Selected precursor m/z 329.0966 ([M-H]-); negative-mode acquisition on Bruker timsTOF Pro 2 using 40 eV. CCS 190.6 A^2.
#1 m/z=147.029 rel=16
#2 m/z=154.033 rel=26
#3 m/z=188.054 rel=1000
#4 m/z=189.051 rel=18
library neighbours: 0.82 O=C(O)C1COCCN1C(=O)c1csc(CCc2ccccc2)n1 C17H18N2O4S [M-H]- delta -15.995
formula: C17H18N2O3S
smiles: O=C(O)C1CCN(C(=O)c2csc(CCc3ccccc3)n2)C1
name: 1-[2-(2-phenylethyl)-1,3-thiazole-4-carbonyl]pyrrolidine-3-carboxylic acid
